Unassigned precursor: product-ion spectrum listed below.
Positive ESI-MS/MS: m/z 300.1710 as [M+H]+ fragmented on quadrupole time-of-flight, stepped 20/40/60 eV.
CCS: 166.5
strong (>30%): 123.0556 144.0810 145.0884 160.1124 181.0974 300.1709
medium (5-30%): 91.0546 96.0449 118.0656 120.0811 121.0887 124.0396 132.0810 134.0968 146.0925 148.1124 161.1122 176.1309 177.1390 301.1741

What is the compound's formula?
C17H21N3O2
Predicted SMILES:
Cc1cc(CC(=O)N2Cc3ccccc3N(C)CC2C)no1
Give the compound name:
1-(1,3-dimethyl-2,3,4,5-tetrahydro-1H-1,4-benzodiazepin-4-yl)-2-(5-methyl-1,2-oxazol-3-yl)ethan-1-one
